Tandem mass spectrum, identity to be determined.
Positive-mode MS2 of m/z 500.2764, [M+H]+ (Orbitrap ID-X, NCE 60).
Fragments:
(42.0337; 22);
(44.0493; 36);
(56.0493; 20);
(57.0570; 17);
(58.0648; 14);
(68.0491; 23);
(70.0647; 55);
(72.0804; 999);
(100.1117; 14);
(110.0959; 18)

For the [M+H]+ case the neutral comes to 500.2764 - 1.0073 = 499.2691 Da.
At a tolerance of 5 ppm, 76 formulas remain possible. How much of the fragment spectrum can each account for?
C28H33N7O2 -0.9 ppm, 100%
C27H37N3O6 +1.8 ppm, 100%
C22H39Cl2N9 -2.9 ppm, 100%
Coverage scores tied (C28H33N7O2, C27H37N3O6); formula set to C28H33N7O2 (-0.9 ppm, RDBE 16).
Given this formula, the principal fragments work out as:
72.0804 C4H10N+, loss of C24H24N6O2
70.0647 C4H8N+, loss of C24H26N6O2
44.0493 C2H6N+, loss of C26H28N6O2
Which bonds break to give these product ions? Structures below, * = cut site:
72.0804 *CCN(C)C
70.0647 *CCN(C)C
The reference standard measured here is osimertinib, C28H33N7O2, C=CC(=O)Nc1cc(Nc2nccc(-c3cn(C)c4ccccc34)n2)c(OC)cc1N(C)CCN(C)C.
Name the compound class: Indoles and derivatives / N-alkylindoles
